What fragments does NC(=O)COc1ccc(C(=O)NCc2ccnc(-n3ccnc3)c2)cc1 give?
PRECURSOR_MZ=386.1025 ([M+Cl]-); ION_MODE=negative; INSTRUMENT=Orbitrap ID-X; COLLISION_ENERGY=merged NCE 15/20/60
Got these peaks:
m [5 to 30%]	61.9878, 92.0263, 92.0501, 93.0340, 108.0210, 120.0212, 144.0558, 293.1045, 386.1027
s [over 30%]	350.1256
